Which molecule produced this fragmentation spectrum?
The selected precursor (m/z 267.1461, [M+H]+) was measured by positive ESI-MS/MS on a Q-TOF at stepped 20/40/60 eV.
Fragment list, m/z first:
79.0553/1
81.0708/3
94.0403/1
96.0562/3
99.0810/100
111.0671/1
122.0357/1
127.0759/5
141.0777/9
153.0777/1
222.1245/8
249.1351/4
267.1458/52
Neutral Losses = H2O (water) to 249.1351; CH3NO (formamide (or NH3 + CO)) to 222.1245
Formula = C12H18N4O3
Rdbe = 6
Groups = amide, pyrazole
Smiles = CC1(C(=O)Nc2cnn(CC(N)=O)c2)CCCOC1
